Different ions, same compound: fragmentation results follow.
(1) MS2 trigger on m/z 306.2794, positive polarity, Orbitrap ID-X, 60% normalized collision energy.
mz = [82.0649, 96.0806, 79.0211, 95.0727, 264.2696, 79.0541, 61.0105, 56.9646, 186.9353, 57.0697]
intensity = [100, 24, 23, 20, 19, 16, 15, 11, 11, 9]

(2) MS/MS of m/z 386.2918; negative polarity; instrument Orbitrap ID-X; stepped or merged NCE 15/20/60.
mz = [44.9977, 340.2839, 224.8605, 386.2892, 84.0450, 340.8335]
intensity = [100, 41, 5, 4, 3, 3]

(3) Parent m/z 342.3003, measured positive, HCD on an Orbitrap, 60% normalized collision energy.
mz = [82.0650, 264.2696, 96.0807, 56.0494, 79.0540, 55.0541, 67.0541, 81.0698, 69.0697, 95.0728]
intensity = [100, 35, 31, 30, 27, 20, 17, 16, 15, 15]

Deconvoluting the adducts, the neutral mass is 341.2933 from 306.2794 as [M+H-2H2O]+; 341.2936 from 386.2918 as [M+HCOO]-; 341.2930 from 342.3003 as [M+H]+.
1. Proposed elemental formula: C20H39NO3
2. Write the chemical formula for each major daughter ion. from the [M+H-2H2O]+ precursor, 264.2696 C18H34N+, 96.0806 C6H10N+, 95.0727 C6H9N+, 82.0649 C5H8N+, 79.0541 C6H7+
3. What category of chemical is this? Ceramides
4. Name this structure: N-acetylsphingosine
5. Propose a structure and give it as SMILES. CCCCCCCCCCCCCC=CC(O)C(CO)NC(C)=O
